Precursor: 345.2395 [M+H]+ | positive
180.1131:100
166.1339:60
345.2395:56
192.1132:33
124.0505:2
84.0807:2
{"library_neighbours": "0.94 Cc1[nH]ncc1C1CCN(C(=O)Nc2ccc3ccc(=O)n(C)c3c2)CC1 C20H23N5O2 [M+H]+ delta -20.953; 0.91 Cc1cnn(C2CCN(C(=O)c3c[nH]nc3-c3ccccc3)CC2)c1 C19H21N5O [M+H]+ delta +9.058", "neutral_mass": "344.2325", "formula": "C18H28N6O", "rdbe": "8", "smiles": "Cc1c(NC(=O)N2CCC(c3ccnn3C)CC2)cnn1CC(C)C", "instrument": "Orbitrap ID-X", "collision_energy": "20% (normalized)"}
